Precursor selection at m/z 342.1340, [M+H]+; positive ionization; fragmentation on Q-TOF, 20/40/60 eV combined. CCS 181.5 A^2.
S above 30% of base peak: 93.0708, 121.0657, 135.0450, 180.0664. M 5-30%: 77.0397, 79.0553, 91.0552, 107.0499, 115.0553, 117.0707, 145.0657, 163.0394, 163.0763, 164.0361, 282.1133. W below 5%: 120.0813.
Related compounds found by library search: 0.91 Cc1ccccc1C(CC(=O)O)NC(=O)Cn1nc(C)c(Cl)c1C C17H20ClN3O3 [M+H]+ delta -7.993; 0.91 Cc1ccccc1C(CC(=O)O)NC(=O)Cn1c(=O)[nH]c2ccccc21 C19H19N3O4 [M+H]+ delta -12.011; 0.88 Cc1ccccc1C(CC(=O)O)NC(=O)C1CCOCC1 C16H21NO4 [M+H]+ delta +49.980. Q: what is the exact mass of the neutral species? 341.1263. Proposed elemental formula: C19H19NO5. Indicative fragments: 91.0552 = benzyl/tropylium; 77.0397 = phenyl. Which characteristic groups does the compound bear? carboxylic acid; amide; benzene ring. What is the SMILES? Cc1cccc(C(CC(=O)O)NC(=O)C2COc3ccccc3O2)c1.
